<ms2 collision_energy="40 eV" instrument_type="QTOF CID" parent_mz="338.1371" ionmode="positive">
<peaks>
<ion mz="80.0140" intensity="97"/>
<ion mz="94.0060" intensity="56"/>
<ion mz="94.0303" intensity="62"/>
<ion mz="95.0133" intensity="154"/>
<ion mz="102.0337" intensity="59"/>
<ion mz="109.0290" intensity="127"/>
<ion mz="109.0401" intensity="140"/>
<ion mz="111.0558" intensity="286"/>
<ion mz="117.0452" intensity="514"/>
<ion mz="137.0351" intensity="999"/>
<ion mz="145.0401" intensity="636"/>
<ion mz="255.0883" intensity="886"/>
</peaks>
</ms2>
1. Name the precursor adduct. [M+H]+
2. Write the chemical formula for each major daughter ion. 137.0351 C6H5N2O2+; 111.0558 C5H7N2O+; 109.0401 C5H5N2O+; 94.0303 C5H4NO+; 80.0140 C4H2NO+
3. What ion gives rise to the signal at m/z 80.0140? C4H2NO+
4. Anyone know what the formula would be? C16H15N7O2
5. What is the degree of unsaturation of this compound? 13
6. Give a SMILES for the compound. Cn1nc(C(=O)Nc2cccc(-c3nnnn3C3CC3)c2)ccc1=O
